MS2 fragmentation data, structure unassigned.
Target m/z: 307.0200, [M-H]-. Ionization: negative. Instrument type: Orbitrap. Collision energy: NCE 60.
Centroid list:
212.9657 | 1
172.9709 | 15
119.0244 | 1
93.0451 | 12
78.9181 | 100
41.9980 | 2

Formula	C12H13BrN4O
Rdbe	8
Smiles	Cc1nn(CC(=O)Nc2cccnc2)c(C)c1Br
